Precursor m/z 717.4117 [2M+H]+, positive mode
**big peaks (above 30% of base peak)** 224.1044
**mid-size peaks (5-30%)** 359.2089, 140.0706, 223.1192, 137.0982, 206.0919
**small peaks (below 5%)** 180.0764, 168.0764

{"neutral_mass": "358.2005", "formula": "C19H26N4O3", "fragments": "359.2089 C19H27N4O3+; 223.1192 C10H15N4O2+; 206.0919 C10H12N3O2+", "smiles": "C(=O)(C=C1CCC(C)CC1)N1CC(N2CC(c3nc(C)no3)CC2=O)C1", "instrument": "Bruker timsTOF Pro 2", "collision_energy": "60 eV", "ccs": "273.3"}
